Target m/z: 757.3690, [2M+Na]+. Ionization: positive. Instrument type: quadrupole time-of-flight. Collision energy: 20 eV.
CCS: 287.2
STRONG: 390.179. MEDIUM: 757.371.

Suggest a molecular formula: C21H25N3O3. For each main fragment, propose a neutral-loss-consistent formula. 390.179 C21H25N3NaO3+.
